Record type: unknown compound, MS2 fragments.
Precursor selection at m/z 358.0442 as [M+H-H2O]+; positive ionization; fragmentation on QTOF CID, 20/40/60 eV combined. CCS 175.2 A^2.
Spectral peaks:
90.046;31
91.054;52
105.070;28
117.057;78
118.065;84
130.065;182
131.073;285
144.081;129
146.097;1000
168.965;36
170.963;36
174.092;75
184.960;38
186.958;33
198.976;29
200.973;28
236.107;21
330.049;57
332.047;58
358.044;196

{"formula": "C18H18BrNO3", "smiles": "CC1Cc2ccccc2N1C(=O)COc1ccc(Br)cc1CO"}
